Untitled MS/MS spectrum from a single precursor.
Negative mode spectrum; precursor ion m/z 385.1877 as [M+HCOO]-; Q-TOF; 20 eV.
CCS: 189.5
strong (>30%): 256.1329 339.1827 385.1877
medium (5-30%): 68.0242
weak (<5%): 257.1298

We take [M+HCOO]-, so the intact neutral weighs 385.1877 - 44.9982 = 340.1895 Da.
Taking C19H24N4O2 from the 36 candidates at 10 ppm (-1.3 ppm error, RDBE 10).
Subformula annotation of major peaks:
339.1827 C19H23N4O2-, loss of formic acid from the adduct (CH2O2)
256.1329 C16H18NO2-, loss of C4H7N3O2
68.0242 C2H2N3-, loss of C18H23NO4
Fragments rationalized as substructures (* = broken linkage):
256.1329 *C1(O)CCN(C(=O)C2(Cc3ccccc3)CCC2)C1
68.0242 *n1ccnn1
Annotation: O=C(N1CCC(O)(Cn2ccnn2)C1)C1(Cc2ccccc2)CCC1, C19H24N4O2
Can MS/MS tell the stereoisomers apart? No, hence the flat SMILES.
